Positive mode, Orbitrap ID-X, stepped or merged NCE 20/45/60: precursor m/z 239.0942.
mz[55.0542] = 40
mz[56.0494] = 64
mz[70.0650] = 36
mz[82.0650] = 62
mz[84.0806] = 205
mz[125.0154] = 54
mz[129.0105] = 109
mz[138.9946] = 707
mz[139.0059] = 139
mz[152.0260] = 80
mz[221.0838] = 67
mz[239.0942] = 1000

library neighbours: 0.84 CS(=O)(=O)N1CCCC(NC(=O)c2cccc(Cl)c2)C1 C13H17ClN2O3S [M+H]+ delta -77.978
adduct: [M+H]+
formula: C12H15ClN2O
fragments: 221.0838 C12H14ClN2+, 152.0260 C8H7ClN+, 138.9946 C7H4ClO+, 84.0806 C5H10N+, 56.0494 C3H6N+
neutral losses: H2O (water) to 221.0838
diagnostic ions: 125.0154 = chlorobenzyl, 70.0650 = pyrrolinium (proline/pyrrolidine immonium)
rdbe: 6
smiles: Clc1cccc(C(=O)NCC2CCNC2)c1
